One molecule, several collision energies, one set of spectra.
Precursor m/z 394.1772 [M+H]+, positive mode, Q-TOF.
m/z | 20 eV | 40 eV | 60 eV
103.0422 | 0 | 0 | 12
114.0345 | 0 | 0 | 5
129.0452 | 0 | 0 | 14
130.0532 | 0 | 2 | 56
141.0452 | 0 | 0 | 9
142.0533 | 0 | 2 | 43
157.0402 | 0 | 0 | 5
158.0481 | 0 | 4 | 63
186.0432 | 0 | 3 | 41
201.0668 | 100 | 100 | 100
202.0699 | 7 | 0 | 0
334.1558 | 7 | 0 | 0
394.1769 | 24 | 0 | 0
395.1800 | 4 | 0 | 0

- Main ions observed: 201.0668 C11H9N2O2+; 186.0432 C10H6N2O2+; 158.0481 C9H6N2O+; 142.0533 C9H6N2+; 130.0532 C8H6N2+; 129.0452 C8H5N2+; 103.0422 C7H5N+
- Which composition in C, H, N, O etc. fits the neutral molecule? C22H23N3O4
- Identity: methyl 2-{4-[1-(3-methoxyphenyl)-1H-pyrazole-3-amido]phenyl}-2-methylpropanoate
- Resolved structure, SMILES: COC(=O)C(C)(C)c1ccc(NC(=O)c2ccn(-c3cccc(OC)c3)n2)cc1
